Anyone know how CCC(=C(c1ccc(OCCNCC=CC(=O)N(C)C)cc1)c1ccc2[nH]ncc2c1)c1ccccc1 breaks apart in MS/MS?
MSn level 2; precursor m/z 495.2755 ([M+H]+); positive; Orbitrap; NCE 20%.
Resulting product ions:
46.0649:31;
110.0597:66;
112.0753:100;
155.1177:11;
247.1230:83;
450.2204:9;
495.2768:6
